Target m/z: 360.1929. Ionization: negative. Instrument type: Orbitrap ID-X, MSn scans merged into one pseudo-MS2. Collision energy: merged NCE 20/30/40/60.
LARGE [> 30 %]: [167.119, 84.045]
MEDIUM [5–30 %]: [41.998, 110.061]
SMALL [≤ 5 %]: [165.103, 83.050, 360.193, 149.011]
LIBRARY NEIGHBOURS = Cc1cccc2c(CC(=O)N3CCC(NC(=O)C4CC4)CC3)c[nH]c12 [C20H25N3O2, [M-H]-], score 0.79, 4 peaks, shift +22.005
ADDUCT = [M-H]-
FORMULA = C19H27N3O4
PRECURSOR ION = C19H26N3O4-
RDBE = 8
GROUPS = amide; methoxy; urea; benzene ring; piperidine
SMILES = CCOc1cc(NC(=O)N2CCC(NC(=O)C3CC3)CC2)ccc1OC
